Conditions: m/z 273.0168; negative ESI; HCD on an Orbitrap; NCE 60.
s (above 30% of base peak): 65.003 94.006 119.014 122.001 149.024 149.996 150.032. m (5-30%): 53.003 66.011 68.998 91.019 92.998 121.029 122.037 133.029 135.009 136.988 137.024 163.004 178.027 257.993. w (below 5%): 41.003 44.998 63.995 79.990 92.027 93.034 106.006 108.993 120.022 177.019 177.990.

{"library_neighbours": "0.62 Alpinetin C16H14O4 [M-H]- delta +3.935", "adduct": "[M-H]-", "candidate_formulas": "C8H13F2O4PS (+0.2 ppm), C6H7F4N4O2P (-0.7 ppm), C11H11ClO6 (-1.2 ppm), C6H12Cl2N4O4 (+1.9 ppm), C12H12ClFO2S (+3.7 ppm); 28 CHNOPSFCl formulas within 5 ppm", "formula": "C11H11ClO6", "fragments": "149.996 C7H2O4-; 122.001 C6H2O3-; 65.003 C4HO-", "class": "Benzenoids > Benzene and substituted derivatives > Benzoic acids and derivatives", "smiles": "COc1c(O)c(Cl)c2c(c1O)C(=O)OC(C)C2O"}
